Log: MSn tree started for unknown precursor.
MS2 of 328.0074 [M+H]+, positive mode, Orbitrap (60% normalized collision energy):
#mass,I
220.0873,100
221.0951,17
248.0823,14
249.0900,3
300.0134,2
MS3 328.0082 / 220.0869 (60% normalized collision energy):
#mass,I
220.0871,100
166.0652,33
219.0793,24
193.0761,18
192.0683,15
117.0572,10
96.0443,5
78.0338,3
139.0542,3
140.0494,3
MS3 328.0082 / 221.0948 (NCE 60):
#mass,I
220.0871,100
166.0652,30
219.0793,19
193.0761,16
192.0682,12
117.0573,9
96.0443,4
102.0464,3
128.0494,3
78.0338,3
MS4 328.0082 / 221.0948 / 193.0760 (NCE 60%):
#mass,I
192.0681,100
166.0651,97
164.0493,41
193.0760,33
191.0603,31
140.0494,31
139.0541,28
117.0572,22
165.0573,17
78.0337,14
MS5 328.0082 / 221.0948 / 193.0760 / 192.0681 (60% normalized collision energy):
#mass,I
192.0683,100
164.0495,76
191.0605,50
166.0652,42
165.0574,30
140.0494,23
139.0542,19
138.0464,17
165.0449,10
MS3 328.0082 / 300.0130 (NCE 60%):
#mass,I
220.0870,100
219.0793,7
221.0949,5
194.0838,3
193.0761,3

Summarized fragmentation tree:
C15H11BrN3O+, minus CHBrO gives C14H10N3+
C15H11BrN3O+, minus CBrO gives C14H11N3+, minus CH2N gives C13H9N2+, minus H gives C13H8N2+
C15H11BrN3O+, minus CO gives C14H11BrN3+
{"formula": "C15H10BrN3O", "smiles": "O=C1Cc2c([nH]c3ccc(Br)cc23)-c2ncccc2N1", "name": "1-Azakenpaullone"}
